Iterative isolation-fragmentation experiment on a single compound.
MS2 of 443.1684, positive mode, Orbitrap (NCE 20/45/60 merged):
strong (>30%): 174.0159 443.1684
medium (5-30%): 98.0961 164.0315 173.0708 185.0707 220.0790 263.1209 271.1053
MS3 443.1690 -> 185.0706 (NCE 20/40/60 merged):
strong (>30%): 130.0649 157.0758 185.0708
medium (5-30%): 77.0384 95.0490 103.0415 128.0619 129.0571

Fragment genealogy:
C23H22F3N4O2+ -(C12H13F3N2O)-> C11H9N2O+
Adduct: [M+H]+
Formula: C23H21F3N4O2
Smiles: O=C(c1ccc(C(F)(F)F)nc1)N1CCC(Cn2nc(-c3ccccc3)ccc2=O)CC1
